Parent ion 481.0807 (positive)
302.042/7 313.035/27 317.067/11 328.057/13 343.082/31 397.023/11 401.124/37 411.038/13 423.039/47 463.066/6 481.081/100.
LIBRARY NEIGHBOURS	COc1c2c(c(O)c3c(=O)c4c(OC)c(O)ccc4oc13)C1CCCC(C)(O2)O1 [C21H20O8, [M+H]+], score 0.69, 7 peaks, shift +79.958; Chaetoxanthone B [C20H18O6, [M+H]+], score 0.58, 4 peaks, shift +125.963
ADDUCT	[M+H]+
NEUTRAL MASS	480.0726
FORMULA	C21H20O11S
CLASS	Benzopyrans / 1-benzopyrans
GROUPS	phenol, methoxy, sulfate ester, benzene ring
SMILES	COc1c2c(c(O)c3c(=O)c4c(OC)c(OS(=O)(=O)O)ccc4oc13)C1CCCC(C)(O2)O1
INSTRUMENT	Orbitrap ID-X
COLLISION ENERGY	NCE 20/30/60 merged
